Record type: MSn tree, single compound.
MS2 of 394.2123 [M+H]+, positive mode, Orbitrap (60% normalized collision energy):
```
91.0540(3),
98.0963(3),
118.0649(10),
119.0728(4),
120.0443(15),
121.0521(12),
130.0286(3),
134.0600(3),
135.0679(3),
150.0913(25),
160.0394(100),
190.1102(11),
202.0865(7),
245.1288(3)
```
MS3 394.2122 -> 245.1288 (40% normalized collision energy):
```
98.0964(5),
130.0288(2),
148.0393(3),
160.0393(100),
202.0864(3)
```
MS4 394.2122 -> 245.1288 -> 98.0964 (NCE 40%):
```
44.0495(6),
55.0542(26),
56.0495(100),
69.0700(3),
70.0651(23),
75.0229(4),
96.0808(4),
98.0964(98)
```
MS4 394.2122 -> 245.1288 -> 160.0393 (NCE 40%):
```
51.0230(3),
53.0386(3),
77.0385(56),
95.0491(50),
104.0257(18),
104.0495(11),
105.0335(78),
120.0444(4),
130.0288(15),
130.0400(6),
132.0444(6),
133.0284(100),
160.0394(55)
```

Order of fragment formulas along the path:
C23H28N3O3+ -(C9H11NO)-> C14H17N2O2+ -(C8H5NO2)-> C6H12N+
C23H28N3O3+ -(C9H11NO)-> C14H17N2O2+ -(C5H11N)-> C9H6NO2+
FORMULA: C23H27N3O3
CLASS: Organoheterocyclic compounds > Diazinanes > Piperazines
SMILES: COc1ccccc1N1CCN(CCCCN2C(=O)c3ccccc3C2=O)CC1
